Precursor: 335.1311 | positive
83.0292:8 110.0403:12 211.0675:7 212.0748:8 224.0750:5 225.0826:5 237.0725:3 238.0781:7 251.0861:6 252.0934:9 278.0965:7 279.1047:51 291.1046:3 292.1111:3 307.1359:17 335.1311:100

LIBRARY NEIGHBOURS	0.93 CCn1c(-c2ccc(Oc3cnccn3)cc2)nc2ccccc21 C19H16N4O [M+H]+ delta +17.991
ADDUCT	[M+H]+
NEUTRAL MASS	334.1230
FORMULA	C19H15FN4O
RDBE	14
SMILES	CCn1c(-c2ccc(Oc3cnccn3)cc2)nc2ccc(F)cc21
INSTRUMENT	Bruker timsTOF Pro 2
COLLISION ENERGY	20/40/60 eV combined
CCS	182.1
